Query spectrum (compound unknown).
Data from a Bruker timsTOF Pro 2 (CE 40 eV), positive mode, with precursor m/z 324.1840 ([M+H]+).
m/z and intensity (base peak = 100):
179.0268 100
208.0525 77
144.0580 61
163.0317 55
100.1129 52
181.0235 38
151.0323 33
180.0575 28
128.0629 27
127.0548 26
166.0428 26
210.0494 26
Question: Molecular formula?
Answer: C17H26ClN3O
Question: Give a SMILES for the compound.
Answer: CCC(N)(CC)CNC(=O)C1CNCC1c1ccc(Cl)cc1
